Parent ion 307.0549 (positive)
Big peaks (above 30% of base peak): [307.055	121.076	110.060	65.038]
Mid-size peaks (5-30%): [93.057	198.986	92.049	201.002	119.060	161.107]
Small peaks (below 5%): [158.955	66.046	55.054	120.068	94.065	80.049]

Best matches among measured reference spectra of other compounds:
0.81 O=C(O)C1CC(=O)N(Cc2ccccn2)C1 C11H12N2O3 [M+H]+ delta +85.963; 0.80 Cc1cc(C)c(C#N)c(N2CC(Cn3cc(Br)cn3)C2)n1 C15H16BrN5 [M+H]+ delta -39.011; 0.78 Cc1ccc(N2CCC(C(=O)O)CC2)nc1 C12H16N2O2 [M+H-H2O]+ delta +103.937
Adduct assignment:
[M+H]+
Monoisotopic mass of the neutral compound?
306.0480
Identify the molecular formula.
C13H15BrN4
Which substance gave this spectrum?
2-({3-[(4-bromo-1H-pyrazol-1-yl)methyl]azetidin-1-yl}methyl)pyridine
SMILES:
Brc1cnn(CC2CN(Cc3ccccn3)C2)c1
Instrument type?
Orbitrap ID-X, MSn scans merged into one pseudo-MS2
Energy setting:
NCE 20/40/45/60 merged
